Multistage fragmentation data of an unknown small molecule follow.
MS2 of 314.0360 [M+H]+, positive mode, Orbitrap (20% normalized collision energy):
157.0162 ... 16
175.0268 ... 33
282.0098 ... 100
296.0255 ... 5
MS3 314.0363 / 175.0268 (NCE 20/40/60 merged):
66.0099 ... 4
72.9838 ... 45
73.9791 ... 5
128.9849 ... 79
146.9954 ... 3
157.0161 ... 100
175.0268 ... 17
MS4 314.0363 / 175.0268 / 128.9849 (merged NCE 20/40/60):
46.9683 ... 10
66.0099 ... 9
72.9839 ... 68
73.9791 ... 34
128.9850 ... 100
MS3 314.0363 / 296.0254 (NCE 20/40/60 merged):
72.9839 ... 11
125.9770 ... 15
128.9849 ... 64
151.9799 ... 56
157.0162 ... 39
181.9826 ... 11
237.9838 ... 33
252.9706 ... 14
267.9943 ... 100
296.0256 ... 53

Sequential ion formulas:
C12H13ClN3O3S+, minus H2O gives C12H11ClN3O2S+
1. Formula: C12H12ClN3O3S
2. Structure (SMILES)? CCn1cc(Cl)c(C(=O)Nc2ccsc2C(=O)OC)n1
